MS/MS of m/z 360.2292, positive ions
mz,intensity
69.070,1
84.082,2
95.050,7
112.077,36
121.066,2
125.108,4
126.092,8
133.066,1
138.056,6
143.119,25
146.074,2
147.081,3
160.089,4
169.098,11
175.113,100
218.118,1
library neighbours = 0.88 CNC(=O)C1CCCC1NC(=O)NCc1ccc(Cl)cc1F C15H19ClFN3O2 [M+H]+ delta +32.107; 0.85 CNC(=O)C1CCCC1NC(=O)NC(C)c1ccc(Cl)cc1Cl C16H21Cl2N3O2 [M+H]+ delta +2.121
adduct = [M+H]+
neutral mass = 359.2209
formula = C20H29N3O3
smiles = O=C(NCC1CCCc2cc(OC)ccc21)NC1CCCC1C(=O)NC
name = 2-({[(6-methoxy-1,2,3,4-tetrahydronaphthalen-1-yl)methyl]carbamoyl}amino)-N-methylcyclopentane-1-carboxamide
instrument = Bruker timsTOF Pro 2
collision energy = 40 eV
ccs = 178.3
